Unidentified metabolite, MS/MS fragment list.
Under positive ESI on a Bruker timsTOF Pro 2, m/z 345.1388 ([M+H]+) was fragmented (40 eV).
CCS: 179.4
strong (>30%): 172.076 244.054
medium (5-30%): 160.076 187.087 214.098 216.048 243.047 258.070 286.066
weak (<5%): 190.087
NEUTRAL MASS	344.1307
PRECURSOR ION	C17H21N4O2S+
FORMULA	C17H20N4O2S
RDBE	10
GROUPS	amide; methoxy; thioether; benzene ring; pyridine
NAME	2-({8-methoxy-5-methyl-[1,2,4]triazolo[4,3-a]quinolin-1-yl}sulfanyl)-N-(propan-2-yl)acetamide
SMILES	COc1ccc2c(C)cc3nnc(SCC(=O)NC(C)C)n3c2c1
